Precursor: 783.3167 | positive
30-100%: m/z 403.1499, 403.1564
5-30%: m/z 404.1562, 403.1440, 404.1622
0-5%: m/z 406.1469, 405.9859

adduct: [2M+Na]+
neutral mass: 380.1631
formula: C16H24N6O3S
instrument: Bruker timsTOF Pro 2
collision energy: 40 eV
ccs: 271.5
